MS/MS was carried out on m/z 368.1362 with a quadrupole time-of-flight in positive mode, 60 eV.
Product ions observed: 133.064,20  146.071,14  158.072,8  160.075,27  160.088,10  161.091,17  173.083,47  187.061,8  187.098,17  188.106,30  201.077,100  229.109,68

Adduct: [M+H]+
Neutral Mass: 367.1281
Fragments: 229.109 C12H13N4O+, 201.077 C10H9N4O+, 187.098 C10H11N4+, 187.061 C9H7N4O+, 173.083 C9H9N4+, 160.088 C9H10N3+, 158.072 C9H8N3+, 146.071 C8H8N3+
Formula: C18H17N5O4
Groups: amide; nitro; benzene ring
Smiles: CCn1cnnc1-c1cccc(NC(=O)COc2ccccc2[N+](=O)[O-])c1
